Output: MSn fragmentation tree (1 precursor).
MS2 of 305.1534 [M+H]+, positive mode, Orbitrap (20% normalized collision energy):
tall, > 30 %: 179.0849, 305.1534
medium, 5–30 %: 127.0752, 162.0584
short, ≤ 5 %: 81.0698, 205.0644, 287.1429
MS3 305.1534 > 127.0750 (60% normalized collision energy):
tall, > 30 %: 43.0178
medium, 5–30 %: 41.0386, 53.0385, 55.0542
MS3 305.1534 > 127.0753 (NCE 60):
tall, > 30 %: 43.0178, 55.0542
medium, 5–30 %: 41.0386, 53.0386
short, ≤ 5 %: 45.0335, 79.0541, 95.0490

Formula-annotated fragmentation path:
C13H25N2O4S+ -(C6H14N2O2S)-> C7H11O2+
C13H25N2O4S+ -(C6H14N2O2S)-> C7H11O2+
Question: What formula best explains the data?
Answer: C13H24N2O4S
Question: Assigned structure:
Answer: CC1CC(C(=O)NC2CCCN(S(C)(=O)=O)C2)CCO1
